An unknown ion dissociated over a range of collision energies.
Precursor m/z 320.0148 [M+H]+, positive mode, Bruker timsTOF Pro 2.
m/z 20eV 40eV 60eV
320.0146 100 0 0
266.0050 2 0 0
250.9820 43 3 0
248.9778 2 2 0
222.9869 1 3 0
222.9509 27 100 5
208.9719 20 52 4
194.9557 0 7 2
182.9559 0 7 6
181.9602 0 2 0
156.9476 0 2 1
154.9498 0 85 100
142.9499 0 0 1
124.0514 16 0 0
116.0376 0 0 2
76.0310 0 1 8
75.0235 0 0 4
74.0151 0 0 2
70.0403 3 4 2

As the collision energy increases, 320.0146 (C12H11BrN5O+) gives way to 154.9498 (C6H4Br+) as the dominant ion.
1. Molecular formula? C12H10BrN5O
2. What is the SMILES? Brc1cccc(-c2noc(CCn3cncn3)n2)c1
3. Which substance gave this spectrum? 3-(3-bromophenyl)-5-[2-(1H-1,2,4-triazol-1-yl)ethyl]-1,2,4-oxadiazole
